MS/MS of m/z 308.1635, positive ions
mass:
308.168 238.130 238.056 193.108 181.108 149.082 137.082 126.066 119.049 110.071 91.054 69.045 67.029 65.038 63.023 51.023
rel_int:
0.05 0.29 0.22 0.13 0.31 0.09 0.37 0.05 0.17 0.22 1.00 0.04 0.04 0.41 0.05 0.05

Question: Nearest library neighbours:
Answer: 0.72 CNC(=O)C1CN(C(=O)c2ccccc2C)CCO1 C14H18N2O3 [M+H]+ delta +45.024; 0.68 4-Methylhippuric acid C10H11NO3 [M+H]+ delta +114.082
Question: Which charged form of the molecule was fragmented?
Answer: [M+H]+
Question: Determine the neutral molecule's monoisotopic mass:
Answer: 307.1572
Question: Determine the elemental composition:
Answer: C20H21NO2
Question: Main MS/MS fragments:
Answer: 149.082 C9H11NO+, 91.054 C7H7+, 65.038 C5H5+, 63.023 C5H3+
Question: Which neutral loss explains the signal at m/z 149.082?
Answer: C11H11O
Question: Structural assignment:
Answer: CC1=CC(C)(C)Nc2ccc(OC(=O)c3cccc(C)c3)cc21
Question: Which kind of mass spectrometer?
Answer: Orbitrap ID-X, MSn scans merged into one pseudo-MS2
Question: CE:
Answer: merged NCE 20/30/40/60
